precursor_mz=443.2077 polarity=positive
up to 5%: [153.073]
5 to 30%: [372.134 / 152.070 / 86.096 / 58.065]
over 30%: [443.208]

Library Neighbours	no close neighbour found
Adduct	[M+H]+
Formula	C26H26N4O3
Precursor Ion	C26H27N4O3+
Fragments	372.134 C22H18N3O3+; 86.096 C5H12N+; 58.065 C3H8N+
Class	Organoheterocyclic compounds > Indoles and derivatives > N-alkylindoles
Groups	imide; methoxy; tertiary amine; benzene ring; indole
Name	3-[1-[3-(Dimethylamino)propyl]-5-methoxy-1H-indol-3-yl]-4-(1H-indol-3-yl)-1H-pyrrole-2,5-dione
Smiles	COc1ccc2c(c1)c(C1=C(c3c[nH]c4ccccc34)C(=O)NC1=O)cn2CCCN(C)C
Instrument	Orbitrap ID-X
Collision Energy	NCE 20%
